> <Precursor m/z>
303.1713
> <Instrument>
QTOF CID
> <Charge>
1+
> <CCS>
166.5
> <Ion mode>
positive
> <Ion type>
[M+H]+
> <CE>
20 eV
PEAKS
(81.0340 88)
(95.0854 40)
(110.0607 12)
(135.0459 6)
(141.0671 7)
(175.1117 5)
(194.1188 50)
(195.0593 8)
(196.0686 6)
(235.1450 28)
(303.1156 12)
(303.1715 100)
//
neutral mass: 302.1630
formula: C17H22N2O3
name: N-(dicyclopropylmethyl)-1-[(furan-2-yl)methyl]-5-oxopyrrolidine-3-carboxamide
smiles: C1(C(=O)NC(C2CC2)C2CC2)CC(=O)N(Cc2ccco2)C1
